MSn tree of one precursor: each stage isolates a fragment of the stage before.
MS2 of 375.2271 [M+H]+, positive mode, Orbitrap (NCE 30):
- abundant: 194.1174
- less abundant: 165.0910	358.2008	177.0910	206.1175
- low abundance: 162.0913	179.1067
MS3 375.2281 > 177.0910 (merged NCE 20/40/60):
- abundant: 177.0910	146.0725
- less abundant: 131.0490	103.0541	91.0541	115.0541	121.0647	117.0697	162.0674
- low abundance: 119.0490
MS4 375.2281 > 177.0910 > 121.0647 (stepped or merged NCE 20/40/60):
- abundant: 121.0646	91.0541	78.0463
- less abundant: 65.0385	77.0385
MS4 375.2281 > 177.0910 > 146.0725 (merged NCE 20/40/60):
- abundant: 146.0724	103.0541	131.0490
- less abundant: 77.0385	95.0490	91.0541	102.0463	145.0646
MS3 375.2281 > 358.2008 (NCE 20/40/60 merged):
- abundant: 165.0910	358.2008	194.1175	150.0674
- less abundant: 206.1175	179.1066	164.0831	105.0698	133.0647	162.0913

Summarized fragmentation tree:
C21H31N2O4+ -(C10H18N2O2)-> C11H13O2+ -(C3H4O)-> C8H9O+
C21H31N2O4+ -(C10H18N2O2)-> C11H13O2+ -(CH3O)-> C10H10O+
C21H31N2O4+ -(H3N)-> C21H28NO4+
Q: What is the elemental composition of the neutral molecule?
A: C21H30N2O4
Q: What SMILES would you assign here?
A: COc1cc(CCN)c(Cc2cc(OC)c(OC)cc2CCN)cc1OC
